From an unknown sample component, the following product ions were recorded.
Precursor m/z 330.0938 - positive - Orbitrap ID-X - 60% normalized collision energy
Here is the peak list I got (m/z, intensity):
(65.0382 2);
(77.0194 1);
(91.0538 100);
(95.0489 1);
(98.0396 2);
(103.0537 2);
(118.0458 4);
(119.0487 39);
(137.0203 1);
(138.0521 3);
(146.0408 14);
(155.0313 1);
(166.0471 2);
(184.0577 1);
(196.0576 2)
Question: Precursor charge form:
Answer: [M+H]+
Question: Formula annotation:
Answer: C15H14F3NO4
Question: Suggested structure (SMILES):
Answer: O=C(C1COc2ccccc21)N1CCC(C(=O)O)(C(F)(F)F)C1
